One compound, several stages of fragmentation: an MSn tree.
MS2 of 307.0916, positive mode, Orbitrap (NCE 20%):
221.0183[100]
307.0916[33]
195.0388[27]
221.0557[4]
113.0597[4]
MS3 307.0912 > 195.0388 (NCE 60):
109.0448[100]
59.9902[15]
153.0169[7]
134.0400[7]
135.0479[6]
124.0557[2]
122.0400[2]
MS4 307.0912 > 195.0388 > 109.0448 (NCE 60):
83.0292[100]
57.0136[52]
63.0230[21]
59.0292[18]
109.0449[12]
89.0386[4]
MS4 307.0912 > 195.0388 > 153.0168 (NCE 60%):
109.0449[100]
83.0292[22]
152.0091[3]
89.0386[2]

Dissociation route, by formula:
C15H16FN2O2S+ -(C6H8O2)-> C9H8FN2S+ -(CH2N2)-> C8H6FS+
ADDUCT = [M+H]+
FORMULA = C15H15FN2O2S
SMILES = n1cc(-c2ccc(F)cc2)sc1NC(=O)C1CCOC1C
NAME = N-[5-(4-fluorophenyl)-1,3-thiazol-2-yl]-2-methyloxolane-3-carboxamide
